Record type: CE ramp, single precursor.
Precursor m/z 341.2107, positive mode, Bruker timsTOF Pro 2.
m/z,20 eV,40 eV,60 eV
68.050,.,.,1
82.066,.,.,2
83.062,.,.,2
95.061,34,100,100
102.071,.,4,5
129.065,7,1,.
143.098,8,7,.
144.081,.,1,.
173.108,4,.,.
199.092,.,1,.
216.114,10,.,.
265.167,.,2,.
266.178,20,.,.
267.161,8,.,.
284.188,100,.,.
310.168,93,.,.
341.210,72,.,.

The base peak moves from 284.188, C13H23FN5O+, at the lowest energy to 95.061, C5H7N2+, at the highest.
Q: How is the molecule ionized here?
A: [M+H]+
Q: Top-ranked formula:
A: C15H25FN6O2
Q: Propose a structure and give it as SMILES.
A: CNC(=O)NCCC(=O)NCC1CC(F)CN1Cc1ccnn1C
